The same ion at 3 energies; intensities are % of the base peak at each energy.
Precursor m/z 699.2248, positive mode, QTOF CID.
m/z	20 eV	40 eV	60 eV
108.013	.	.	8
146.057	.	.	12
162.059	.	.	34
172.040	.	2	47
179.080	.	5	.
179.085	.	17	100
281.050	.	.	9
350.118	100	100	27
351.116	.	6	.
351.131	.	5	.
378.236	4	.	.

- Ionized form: [2M+H]+
- Molecular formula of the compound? C16H19N3O4S
- What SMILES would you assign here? N1(S(C)(=O)=O)CCCC1CNC(=O)c1c[nH]c2ccccc2c1=O
